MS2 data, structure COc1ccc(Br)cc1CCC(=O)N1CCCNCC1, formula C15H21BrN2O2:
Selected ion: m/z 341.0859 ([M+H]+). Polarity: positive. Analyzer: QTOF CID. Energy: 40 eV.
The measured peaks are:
198.9759 (100, C8H8BrO+), 101.1080 (91, C5H13N2+), 212.9919 (33, C9H10BrO+), 168.9658 (20, C7H6Br+), 197.9685 (6, C8H7BrO+), 134.0732 (5, C9H10O+), 170.9812 (4, C7H8Br+), 298.0436 (3, C13H17BrNO2+), 84.0814 (3, C5H10N+), 92.0624 (3, C7H8+)
Collision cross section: 163.0
